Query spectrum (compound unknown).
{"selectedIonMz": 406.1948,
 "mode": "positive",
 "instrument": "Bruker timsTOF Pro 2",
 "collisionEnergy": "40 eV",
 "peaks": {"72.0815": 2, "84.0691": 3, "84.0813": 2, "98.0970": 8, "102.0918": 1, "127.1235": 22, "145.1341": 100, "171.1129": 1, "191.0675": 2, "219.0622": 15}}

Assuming [M+H]+, subtracting the adduct gives 406.1948 - 1.0073 = 405.1875 Da for the neutral.
Got 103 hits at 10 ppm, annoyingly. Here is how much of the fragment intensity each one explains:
C16H23N9O4 +0.6 ppm, 100%
C21H25F2N3O3 +2.8 ppm, 100%
C15H27N5O8 +3.9 ppm, 100%
In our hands C21H25F2N3O3 and C16H23N9O4 covered the product ions equally; we went with C21H25F2N3O3 (+2.8 ppm, RDBE 10).
Fragment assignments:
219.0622 C13H9F2O+, loss of C8H17N3O2
145.1341 C7H17N2O+, loss of C14H9F2NO2
127.1235 C7H15N2+, loss of C14H11F2NO3
98.0970 C6H12N+, loss of C15H14F2N2O3
Substructures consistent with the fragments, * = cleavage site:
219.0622 *Cc1ccc(Oc2ccccc2F)c(F)c1
145.1341 *N1CCN(CC(C)O)CC1
127.1235 *C(C)CN1CCN(*)CC1
The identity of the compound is CC(O)CN1CCN(C(=O)NCc2ccc(Oc3ccccc3F)c(F)c2)CC1, formula C21H25F2N3O3.
